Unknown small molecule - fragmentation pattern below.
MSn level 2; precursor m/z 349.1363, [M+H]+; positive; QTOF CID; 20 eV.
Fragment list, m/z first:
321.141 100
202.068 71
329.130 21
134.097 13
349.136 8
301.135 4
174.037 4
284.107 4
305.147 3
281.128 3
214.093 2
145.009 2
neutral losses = FH (hydrogen fluoride) to 329.130; CO (carbon monoxide) to 321.141
formula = C18H18F2N2O3
groups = amide; lactam; benzene ring; furan
smiles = O=C1NCCCN(C(=O)c2ccc(C(F)F)o2)C1Cc1ccccc1
name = 3-benzyl-4-[5-(difluoromethyl)furan-2-carbonyl]-1,4-diazepan-2-one
